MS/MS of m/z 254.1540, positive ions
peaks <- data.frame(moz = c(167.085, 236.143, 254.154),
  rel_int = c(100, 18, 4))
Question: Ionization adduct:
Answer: [M+H]+
Question: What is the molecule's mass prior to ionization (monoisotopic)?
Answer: 253.1467
Question: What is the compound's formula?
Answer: C17H19NO
Question: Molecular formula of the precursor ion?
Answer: C17H20NO+
Question: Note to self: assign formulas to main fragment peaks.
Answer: 236.143 C17H18N+; 167.085 C13H11+
Question: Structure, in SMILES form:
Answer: CC1C(O)CN1C(c1ccccc1)c1ccccc1
Question: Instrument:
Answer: Orbitrap ID-X
Question: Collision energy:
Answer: NCE 15
